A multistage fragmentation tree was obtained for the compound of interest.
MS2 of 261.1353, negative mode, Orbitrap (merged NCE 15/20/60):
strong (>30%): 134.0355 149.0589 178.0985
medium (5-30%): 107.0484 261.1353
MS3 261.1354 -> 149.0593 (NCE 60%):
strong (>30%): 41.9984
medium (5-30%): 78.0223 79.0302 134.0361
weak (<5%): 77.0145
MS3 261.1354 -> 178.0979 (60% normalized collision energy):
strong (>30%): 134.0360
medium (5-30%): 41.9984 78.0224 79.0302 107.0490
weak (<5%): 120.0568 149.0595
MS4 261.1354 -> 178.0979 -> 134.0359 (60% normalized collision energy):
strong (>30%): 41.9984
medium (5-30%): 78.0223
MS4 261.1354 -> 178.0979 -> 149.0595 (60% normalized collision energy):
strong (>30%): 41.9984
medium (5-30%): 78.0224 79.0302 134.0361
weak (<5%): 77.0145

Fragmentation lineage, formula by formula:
C13H17N4O2- -(C6H10NO)-> C7H7N3O-
C13H17N4O2- -(C4H5NO)-> C9H12N3O- -(C3H8)-> C6H4N3O-
C13H17N4O2- -(C4H5NO)-> C9H12N3O- -(C2H5)-> C7H7N3O-
{"adduct": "[M-H]-", "formula": "C13H18N4O2", "smiles": "CCN(C(C)=O)c1ccc(NC(=O)NC2CC2)cn1"}
